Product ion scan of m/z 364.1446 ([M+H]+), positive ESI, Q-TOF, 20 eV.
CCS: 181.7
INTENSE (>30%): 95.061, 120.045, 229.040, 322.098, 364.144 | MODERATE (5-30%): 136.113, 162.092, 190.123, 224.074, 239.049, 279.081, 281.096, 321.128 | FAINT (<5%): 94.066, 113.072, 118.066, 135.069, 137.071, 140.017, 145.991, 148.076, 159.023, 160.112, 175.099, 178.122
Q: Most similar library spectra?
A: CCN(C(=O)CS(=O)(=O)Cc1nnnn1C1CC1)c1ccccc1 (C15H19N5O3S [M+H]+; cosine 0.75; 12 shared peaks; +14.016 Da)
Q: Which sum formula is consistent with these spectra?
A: C16H21N5O3S
Q: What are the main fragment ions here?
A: 322.098 C13H16N5O3S+; 224.074 C11H14NO2S+; 162.092 C10H12NO+; 148.076 C9H10NO+; 136.113 C9H14N+; 120.045 C7H6NO+; 94.066 C6H8N+
Q: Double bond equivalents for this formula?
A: 9
Q: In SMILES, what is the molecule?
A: CC(C)N(C(=O)CS(=O)(=O)Cc1nnnn1C1CC1)c1ccccc1
